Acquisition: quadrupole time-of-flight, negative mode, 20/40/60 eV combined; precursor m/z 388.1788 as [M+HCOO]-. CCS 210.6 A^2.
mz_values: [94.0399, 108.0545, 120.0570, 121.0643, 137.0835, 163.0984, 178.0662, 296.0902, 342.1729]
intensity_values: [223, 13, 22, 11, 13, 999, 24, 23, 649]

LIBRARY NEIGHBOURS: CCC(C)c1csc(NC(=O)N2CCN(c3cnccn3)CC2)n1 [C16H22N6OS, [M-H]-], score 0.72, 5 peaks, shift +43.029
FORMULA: C18H22FN5O
PRECURSOR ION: C19H23FN5O3-
FRAGMENTS: 342.1729 C18H21FN5O-; 163.0984 C8H11N4-; 94.0399 C4H4N3-
SMILES: Cc1ccc(C(C)NC(=O)N2CCN(c3cccnn3)CC2)cc1F
NAME: N-[(1R)-1-(3-fluoro-4-methylphenyl)ethyl]-4-(pyridazin-3-yl)piperazine-1-carboxamide
